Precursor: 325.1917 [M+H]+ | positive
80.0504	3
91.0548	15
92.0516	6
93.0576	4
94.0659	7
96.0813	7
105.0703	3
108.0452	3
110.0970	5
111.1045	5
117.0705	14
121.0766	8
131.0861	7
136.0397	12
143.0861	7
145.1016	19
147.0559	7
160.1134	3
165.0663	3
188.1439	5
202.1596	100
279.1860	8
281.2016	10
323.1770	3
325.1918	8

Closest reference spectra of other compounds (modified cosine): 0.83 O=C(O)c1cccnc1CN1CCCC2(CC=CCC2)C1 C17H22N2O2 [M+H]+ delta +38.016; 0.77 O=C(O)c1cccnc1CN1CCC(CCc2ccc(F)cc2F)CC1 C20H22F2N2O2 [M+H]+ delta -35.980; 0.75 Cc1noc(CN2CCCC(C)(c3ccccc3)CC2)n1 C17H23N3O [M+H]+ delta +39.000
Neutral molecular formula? C20H24N2O2
Formula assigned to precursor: C20H25N2O2+
Fragment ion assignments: 281.2016 C19H25N2+; 279.1860 C19H23N2+; 202.1596 C14H20N+; 145.1016 C11H13+; 136.0397 C7H6NO2+; 121.0766 C7H9N2+; 117.0705 C9H9+; 91.0548 C7H7+
Telltale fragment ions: 91.0548 = benzyl/tropylium
Structural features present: carboxylic acid, tertiary amine, benzene ring, pyridine, pyrrolidine
Identify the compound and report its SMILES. CC1(CCc2ccccc2)CCN(Cc2ncccc2C(=O)O)C1
Instrument: Bruker timsTOF Pro 2
Which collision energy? 40 eV
CCS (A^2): 176.4
